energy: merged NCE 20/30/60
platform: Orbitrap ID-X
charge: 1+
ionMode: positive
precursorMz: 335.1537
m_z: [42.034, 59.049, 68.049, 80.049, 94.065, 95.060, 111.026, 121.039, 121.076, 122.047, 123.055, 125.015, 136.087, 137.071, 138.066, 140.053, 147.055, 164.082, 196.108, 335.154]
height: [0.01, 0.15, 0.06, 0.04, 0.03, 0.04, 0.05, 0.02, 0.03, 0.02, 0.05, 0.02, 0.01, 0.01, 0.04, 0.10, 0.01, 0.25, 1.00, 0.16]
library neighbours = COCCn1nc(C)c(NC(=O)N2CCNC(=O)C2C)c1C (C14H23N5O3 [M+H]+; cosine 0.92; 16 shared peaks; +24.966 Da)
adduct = [M+H]+
formula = C16H22N4O2S
groups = methoxy; urea; thiophene; pyrazole
smiles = COCCn1nc(C)c(NC(=O)N2CCc3sccc3C2)c1C
